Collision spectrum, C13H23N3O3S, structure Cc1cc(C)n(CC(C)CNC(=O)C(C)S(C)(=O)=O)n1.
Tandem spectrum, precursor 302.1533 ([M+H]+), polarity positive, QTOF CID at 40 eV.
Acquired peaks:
[85.0533,2] = C4H7NO+
[95.0613,2] = C5H7N2+
[96.0691,6] = C5H8N2+
[97.0769,8] = C5H9N2+
[109.0768,24] = C6H9N2+
[112.0766,3] = C6H10NO+
[126.0921,27] = C7H12NO+
[127.0998,100] = C7H13NO+
[135.0119,3] = C4H7O3S+
[137.1081,18] = C8H13N2+
[142.0870,2]
[151.1239,22] = C9H15N2+
[164.0385,2] = C5H10NO3S+
[206.0856,6] = C8H16NO3S+
